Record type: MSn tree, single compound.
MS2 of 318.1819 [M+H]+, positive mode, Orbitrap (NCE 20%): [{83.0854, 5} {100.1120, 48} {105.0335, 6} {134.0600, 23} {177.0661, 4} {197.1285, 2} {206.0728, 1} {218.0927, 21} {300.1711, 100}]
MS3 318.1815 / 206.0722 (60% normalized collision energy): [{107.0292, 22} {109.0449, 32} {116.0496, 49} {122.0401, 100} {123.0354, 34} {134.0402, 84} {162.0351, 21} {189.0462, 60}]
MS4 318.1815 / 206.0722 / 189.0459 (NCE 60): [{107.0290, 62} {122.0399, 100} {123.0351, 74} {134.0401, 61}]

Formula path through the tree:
C17H24N3O3+, minus C4H16O3 gives C13H8N3+, minus H3N gives C13H5N2+
FORMULA: C17H23N3O3
SMILES: Cc1noc(-c2ccccc2)c1NC(=O)NC(C)(C)C(C)(C)O
